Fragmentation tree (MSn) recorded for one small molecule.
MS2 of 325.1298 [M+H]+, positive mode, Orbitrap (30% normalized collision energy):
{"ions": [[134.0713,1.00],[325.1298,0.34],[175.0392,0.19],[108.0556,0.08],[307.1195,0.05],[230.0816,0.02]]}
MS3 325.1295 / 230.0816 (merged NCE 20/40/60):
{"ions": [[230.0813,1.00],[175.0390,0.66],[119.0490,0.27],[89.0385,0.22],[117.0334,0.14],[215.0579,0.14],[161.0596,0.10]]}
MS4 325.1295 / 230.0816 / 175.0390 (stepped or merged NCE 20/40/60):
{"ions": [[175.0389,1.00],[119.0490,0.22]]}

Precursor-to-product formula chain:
C17H17N4O3+, minus C4H5N3 gives C13H12NO3+, minus C3H5N gives C10H7O3+
formula	C17H16N4O3
smiles	COc1cccc2cc(C(=O)NC3CN(c4cnccn4)C3)oc12
